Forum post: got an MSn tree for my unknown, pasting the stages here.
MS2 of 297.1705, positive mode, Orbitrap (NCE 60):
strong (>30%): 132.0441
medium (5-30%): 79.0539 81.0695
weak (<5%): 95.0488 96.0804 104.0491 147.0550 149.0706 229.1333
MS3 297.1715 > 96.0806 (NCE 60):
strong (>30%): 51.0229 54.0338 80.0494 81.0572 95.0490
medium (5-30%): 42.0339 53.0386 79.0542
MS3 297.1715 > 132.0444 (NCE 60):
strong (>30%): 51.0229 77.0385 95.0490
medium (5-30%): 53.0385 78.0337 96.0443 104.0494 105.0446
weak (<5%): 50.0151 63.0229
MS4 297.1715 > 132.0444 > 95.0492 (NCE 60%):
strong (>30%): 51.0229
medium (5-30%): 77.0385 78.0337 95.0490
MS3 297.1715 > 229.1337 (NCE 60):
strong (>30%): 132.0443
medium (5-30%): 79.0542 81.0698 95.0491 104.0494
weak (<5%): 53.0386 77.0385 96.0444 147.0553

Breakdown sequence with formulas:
C17H21N4O+ -(C11H11N3O)-> C6H10N+
C17H21N4O+ -(C9H15N3)-> C8H6NO+
C17H21N4O+ -(C3H4N2)-> C14H17N2O+
{"adduct": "[M+H]+", "formula": "C17H20N4O", "smiles": "O=C(Nc1cccc(Cn2ccnc2)c1)N1C2CCC1CC2"}
